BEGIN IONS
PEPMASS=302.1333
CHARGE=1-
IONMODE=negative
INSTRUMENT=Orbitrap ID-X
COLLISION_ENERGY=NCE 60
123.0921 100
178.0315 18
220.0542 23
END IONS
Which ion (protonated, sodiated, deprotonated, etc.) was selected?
[M-H]-
Possible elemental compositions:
C16H21N3OS (+0.1 ppm), C10H24Cl2FN5 (+4.3 ppm), C11H16F3N7 (-4.5 ppm); 12 CHNOPSFCl formulas within 5 ppm
Best-fit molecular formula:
C16H21N3OS
Number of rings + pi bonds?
8
Functional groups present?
thiophene, pyrimidine
Structure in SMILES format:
O=c1[nH]c(NC2CCCCC2)nc2sc3c(c12)CCCC3
